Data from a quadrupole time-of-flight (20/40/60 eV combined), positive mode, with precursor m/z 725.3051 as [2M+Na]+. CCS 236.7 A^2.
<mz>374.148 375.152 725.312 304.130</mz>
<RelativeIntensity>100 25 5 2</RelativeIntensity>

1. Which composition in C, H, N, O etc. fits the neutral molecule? C20H21N3O3
2. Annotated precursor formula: C40H42N6NaO6+
3. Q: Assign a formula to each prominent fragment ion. 374.148 C20H21N3NaO3+
